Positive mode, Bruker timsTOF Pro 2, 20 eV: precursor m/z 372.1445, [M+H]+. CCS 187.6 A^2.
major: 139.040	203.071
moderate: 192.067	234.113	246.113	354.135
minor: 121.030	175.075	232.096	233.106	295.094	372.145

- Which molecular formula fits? C20H21NO6
- Propose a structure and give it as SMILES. Cc1oc(CN(C)C(=O)C2CC2c2ccc3c(c2)OCCO3)cc1C(=O)O
